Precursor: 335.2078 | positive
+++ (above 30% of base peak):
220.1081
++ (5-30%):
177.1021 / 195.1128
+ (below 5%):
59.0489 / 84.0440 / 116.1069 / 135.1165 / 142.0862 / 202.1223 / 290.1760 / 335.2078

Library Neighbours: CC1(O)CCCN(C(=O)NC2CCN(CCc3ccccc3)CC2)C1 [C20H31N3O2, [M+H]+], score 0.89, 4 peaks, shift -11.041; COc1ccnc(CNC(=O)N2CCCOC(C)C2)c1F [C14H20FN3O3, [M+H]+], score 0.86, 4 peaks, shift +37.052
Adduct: [M+H]+
Formula: C17H26N4O3
Smiles: CC1CN(C(=O)NCc2cccc(N3CCOCC3)n2)C(C)CO1
Instrument: Orbitrap ID-X
Collision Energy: NCE 30%
